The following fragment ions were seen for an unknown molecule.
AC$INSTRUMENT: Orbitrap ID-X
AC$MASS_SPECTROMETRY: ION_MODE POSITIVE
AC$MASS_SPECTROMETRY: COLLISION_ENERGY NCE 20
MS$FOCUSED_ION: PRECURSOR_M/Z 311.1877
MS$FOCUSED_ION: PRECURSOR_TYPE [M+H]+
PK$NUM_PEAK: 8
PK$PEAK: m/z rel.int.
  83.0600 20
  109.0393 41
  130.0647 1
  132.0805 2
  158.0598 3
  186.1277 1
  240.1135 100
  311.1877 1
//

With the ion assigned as [M+H]+, the free molecule has mass 311.1877 - 1.0073 = 310.1804.
There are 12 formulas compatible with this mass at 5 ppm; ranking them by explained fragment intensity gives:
C18H22N4O +3.4 ppm, 100%
C8H20F2N10O +4.7 ppm, 76%
C10H24ClFN8 +2.5 ppm, 74%
C15H23FN4O2 -0.3 ppm, 39%
With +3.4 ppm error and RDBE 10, C18H22N4O fits the fragments better than the alternatives.
Fragment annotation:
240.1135 C14H14N3O+, loss of C4H9N
158.0598 C10H8NO+, loss of C8H15N3
109.0393 C5H5N2O+, loss of C13H18N2
83.0600 C4H7N2+, loss of C14H16N2O
Substructures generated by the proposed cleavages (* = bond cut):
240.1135 *C1CC1c1ccc(NC(=O)c2cnn(C)c2)cc1
158.0598 *C(=O)Nc1ccc(C2CC2*)cc1
109.0393 *C(=O)c1cnn(C)c1
83.0600 *c1cnn(C)c1
So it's c1cc(NC(=O)c2cnn(C)c2)ccc1C1CC1NCC1CC1, which fits C18H22N4O.
